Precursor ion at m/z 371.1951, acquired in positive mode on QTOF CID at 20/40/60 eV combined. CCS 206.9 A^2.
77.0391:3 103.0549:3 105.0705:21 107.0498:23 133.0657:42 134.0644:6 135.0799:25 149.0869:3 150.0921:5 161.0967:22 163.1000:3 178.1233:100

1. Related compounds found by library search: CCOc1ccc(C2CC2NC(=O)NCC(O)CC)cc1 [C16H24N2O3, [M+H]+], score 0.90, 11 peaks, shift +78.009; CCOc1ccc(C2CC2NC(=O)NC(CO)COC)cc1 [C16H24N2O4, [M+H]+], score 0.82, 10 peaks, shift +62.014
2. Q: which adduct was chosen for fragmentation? [M+H]+
3. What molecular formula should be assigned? C19H25F3N2O2
4. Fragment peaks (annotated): 135.0799 C9H11O+, 77.0391 C6H5+
5. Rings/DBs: 7
6. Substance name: 3-[(1R,2S)-2-(4-ethoxyphenyl)cyclopropyl]-1-[4-(trifluoromethyl)cyclohexyl]urea
7. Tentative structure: N(C(=O)NC1CC1c1ccc(OCC)cc1)C1CCC(C(F)(F)F)CC1
